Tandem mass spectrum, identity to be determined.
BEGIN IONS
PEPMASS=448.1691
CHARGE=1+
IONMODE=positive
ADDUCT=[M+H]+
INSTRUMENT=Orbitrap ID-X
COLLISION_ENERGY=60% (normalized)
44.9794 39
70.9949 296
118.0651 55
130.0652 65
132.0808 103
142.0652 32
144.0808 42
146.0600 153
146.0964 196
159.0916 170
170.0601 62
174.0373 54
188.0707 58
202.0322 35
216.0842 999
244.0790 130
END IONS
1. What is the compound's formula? C25H25N3O3S
2. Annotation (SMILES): c1cccc2c(CC(NC(=O)Cc3csc(-c4ccc(C(C)C)cc4)n3)C(=O)O)c[nH]c12
